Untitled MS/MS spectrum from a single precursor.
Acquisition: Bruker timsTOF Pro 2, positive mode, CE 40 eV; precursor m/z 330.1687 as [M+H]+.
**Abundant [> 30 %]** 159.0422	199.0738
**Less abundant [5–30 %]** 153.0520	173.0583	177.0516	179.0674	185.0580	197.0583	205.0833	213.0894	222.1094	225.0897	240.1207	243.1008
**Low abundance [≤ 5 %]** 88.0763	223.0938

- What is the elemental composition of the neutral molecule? C17H22F3NO2
- Annotated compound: 2-methyl-N-({4-[3-(trifluoromethyl)phenyl]oxan-4-yl}methyl)propanamide
- Structure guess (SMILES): CC(C)C(=O)NCC1(c2cccc(C(F)(F)F)c2)CCOCC1
